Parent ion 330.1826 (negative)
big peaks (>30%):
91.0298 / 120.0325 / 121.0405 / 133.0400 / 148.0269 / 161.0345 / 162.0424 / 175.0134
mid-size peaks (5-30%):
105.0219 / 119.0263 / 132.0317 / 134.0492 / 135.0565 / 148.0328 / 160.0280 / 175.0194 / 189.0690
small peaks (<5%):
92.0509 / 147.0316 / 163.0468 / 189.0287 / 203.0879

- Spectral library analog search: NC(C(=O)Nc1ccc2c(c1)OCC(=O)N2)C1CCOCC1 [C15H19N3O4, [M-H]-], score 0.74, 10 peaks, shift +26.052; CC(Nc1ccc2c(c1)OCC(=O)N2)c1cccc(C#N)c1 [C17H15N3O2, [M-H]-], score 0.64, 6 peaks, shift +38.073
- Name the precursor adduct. [M-H]-
- Formula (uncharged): C18H25N3O3
- Formula, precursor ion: C18H24N3O3-
- What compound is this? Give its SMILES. CC(C)C(C(=O)Nc1ccc2c(c1)NC(=O)CO2)N1CCCCC1
- Instrument: Bruker timsTOF Pro 2
- CE: 60 eV
- Collision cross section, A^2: 186.7
